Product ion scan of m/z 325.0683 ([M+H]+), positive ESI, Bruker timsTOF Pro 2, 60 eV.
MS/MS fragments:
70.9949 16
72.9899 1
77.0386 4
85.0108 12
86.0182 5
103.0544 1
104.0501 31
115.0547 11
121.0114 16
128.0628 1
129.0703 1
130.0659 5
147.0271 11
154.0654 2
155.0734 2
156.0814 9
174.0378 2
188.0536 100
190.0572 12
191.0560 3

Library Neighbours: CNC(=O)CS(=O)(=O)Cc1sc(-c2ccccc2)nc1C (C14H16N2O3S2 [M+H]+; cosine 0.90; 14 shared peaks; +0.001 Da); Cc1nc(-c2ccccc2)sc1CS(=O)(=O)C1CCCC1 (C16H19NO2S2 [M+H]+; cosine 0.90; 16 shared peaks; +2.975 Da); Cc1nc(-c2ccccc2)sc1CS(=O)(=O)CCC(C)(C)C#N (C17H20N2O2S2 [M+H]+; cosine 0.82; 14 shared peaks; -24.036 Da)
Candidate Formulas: C14H16N2O3S2 (+2.4 ppm), C10H17Cl2F3N2O2 (-2.8 ppm), C15H17O4PS (+7.7 ppm), C19H16OS2 (-10.0 ppm), C12H15F3N2OS2 (+10.0 ppm); 95 CHNOPSFCl formulas within 10 ppm
Formula: C14H16N2O3S2
Diagnostic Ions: 77.0386 = phenyl
Smiles: c1cccc(-c2nc(C)c(CS(=O)(=O)C(C)C(N)=O)s2)c1
